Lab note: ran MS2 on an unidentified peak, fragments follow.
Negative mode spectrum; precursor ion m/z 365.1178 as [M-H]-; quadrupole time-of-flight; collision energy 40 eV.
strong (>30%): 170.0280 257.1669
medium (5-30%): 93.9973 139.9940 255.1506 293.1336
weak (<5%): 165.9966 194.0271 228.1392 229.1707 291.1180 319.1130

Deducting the [M-H]- adduct from the precursor gives 365.1178 + 1.0073 = 366.1251 Da.
Tolerance 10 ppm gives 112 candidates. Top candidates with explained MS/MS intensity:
C17H22N2O5S +0.4 ppm, 100%
C15H24F2N2O2S2 +1.0 ppm, 98%
C14H23FN2O6S -2.8 ppm, 99%
C11H23N6O4PS +3.2 ppm, 99%
Taking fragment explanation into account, C17H22N2O5S ranks highest (+0.4 ppm; RDBE 8).
Breaking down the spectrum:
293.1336 C15H21N2O2S-, loss of C2O3
170.0280 C7H8NO2S-, loss of C10H13NO3
165.9966 C7H4NO2S-, loss of C10H17NO3
139.9940 C6H4O2S-, loss of C11H17N2O3
93.9973 CH4NO2S-, loss of C16H17NO3
Bond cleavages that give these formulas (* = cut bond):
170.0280 *c1ccc(S(=O)(=O)NC)cc1
139.9940 *c1ccc(S(*)(=O)=O)cc1
93.9973 *S(=O)(=O)NC
Confirmed: CNS(=O)(=O)c1ccc(C(=O)N2C(C(=O)O)CC3CCCCC32)cc1 (C17H22N2O5S).
Isomeric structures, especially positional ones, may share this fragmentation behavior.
